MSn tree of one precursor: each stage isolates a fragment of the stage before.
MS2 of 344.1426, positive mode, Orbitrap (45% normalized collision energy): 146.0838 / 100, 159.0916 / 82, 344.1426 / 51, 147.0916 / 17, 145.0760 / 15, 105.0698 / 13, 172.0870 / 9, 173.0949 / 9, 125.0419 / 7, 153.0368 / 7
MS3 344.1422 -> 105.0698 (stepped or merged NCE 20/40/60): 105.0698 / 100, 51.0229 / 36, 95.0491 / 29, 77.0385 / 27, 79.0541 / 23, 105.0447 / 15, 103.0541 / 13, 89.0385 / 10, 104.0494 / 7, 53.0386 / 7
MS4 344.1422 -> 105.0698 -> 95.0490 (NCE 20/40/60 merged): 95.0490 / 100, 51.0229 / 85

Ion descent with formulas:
C18H22N3O2S+ -(C10H13N3O2S)-> C8H9+
Adduct	[M+H]+
Formula	C18H21N3O2S
Smiles	Cc1ccc(S(=O)(=O)NCCc2cn3cccc(C)c3n2)c(C)c1
